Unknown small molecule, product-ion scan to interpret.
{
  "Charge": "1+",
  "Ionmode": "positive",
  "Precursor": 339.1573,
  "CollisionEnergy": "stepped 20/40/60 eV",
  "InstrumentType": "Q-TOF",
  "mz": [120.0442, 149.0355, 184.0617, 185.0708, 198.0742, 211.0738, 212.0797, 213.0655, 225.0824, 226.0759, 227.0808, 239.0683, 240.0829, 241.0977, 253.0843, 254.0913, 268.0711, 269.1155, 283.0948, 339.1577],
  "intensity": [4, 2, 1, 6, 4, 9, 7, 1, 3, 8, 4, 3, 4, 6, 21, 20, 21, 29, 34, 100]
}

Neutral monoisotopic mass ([M+H]+): 339.1573 - 1.0073 = 338.1500 Da
How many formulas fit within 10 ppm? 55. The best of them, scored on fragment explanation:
C14H27O7P +1.7 ppm, 80%
C17H18N6O2 +2.7 ppm, 94%
C15H28FO3PS +5.7 ppm, 90%
C16H22N2O6 +6.6 ppm, 80%
The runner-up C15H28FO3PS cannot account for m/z 120.0442, which C17H18N6O2 explains as C7H6NO+.
C17H18N6O2 accounts for the largest share of fragment intensity and is selected (+2.7 ppm, RDBE 12).
Can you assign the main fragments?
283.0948 C13H11N6O2+, loss of C4H8
269.1155 C13H13N6O+, loss of C4H6O
268.0711 C12H8N6O2+, loss of C5H11
253.0843 C12H9N6O+, loss of C5H10O
211.0738 C10H7N6+, loss of C7H12O2
Rough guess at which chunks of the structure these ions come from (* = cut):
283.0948 *Oc1ccc(Nc2ncnc3[nH]ncc23)cc1N(C)C(*)=O
269.1155 *COc1ccc(Nc2ncnc3[nH]ncc23)cc1N(*)C
253.0843 *Oc1ccc(Nc2ncnc3[nH]ncc23)cc1N(*)C
Everything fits CN1C(=O)C(C)(C)COc2ccc(Nc3ncnc4[nH]ncc34)cc21, a C17H18N6O2 molecule.
